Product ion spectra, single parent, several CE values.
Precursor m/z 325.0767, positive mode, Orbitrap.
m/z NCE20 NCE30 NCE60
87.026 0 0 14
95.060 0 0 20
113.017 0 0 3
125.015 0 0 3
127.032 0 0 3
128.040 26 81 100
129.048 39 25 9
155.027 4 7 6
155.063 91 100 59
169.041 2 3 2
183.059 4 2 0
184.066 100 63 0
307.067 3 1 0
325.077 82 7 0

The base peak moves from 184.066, C8H12N2OS+, at the lowest energy to 128.040, C5H8N2S+, at the highest.
{"adduct": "[M+H]+", "fragments": "184.066 C8H12N2OS+; 155.063 C7H11N2S+; 129.048 C5H9N2S+; 128.040 C5H8N2S+", "formula": "C15H17ClN2O2S", "smiles": "Cc1cc(Cl)ccc1OC(C)C(=O)Nc1nc(C)c(C)s1"}
